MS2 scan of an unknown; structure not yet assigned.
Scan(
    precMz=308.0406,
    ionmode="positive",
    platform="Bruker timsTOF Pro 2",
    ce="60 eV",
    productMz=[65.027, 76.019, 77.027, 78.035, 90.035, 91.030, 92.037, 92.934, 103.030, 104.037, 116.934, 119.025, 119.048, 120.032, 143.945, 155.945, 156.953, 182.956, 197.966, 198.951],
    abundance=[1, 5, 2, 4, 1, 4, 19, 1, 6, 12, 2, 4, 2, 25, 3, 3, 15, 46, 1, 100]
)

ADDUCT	[M+H]+
NEUTRAL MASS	307.0320
PRECURSOR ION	C13H15BrN3O+
FRAGMENTS	156.953 C5H4BrN+; 120.032 C6H4N2O+; 104.037 C6H4N2+; 103.030 C6H3N2+; 92.037 C5H4N2+; 91.030 C5H3N2+; 78.035 C5H4N+; 76.019 C5H2N+
FORMULA	C13H14BrN3O
RDBE	8
GROUPS	pyridine; aryl bromide
SMILES	CC1CCCC1c1nc(-c2cncc(Br)c2)no1
NAME	3-bromo-5-[5-(2-methylcyclopentyl)-1,2,4-oxadiazol-3-yl]pyridine
